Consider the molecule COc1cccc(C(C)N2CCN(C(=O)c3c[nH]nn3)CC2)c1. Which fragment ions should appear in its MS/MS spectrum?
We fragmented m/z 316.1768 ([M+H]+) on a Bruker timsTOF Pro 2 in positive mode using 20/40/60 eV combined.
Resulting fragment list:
77.040 / 10 <C6H5+>, 79.055 / 11 <C6H7+>, 85.077 / 12 <C4H9N2+>, 91.055 / 5 <C7H7+>, 96.020 / 4 <C3H2N3O+>, 103.055 / 15 <C8H7+>, 105.071 / 31 <C8H9+>, 120.058 / 8, 135.081 / 100 <C9H11O+>, 139.062 / 8 <C5H7N4O+>, 182.105 / 47 <C7H12N5O+>, 316.178 / 4 <C16H22N5O2+>
